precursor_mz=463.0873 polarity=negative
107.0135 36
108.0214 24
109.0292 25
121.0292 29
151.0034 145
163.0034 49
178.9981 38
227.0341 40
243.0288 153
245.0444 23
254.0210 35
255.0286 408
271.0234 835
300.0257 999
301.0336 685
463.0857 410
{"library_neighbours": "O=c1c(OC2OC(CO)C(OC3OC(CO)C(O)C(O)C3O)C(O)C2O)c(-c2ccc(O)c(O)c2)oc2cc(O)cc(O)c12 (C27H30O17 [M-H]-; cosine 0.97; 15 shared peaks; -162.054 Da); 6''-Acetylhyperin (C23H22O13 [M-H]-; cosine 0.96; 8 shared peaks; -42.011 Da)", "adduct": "[M-H]-", "formula": "C21H20O12", "fragments": "301.0336 C15H9O7-, 300.0257 C15H8O7-, 271.0234 C14H7O6-, 255.0286 C14H7O5-, 151.0034 C7H3O4-", "diagnostic_ions": "151.0034 = flavonoid A-ring RDA ion (1,3A-)", "class": "Phenylpropanoids and polyketides > Flavonoids > Flavonoid glycosides", "smiles": "O=c1c(OC2OC(CO)C(O)C(O)C2O)c(-c2ccc(O)c(O)c2)oc2cc(O)cc(O)c12", "reported_from": "Hypericum perforatum, Malus pumila, Malus domestica, Crataegus monogyna and 1006 more", "instrument": "Orbitrap ID-X", "collision_energy": "stepped or merged NCE 20/30/45/60"}
